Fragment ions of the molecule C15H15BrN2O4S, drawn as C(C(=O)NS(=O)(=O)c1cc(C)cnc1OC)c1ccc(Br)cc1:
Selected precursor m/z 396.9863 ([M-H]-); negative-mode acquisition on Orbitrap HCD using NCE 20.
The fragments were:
396.9861 ... 100 / 201.0341 ... 12 / 78.9190 ... 6 / 138.0563 ... 4 / 168.9661 ... 3
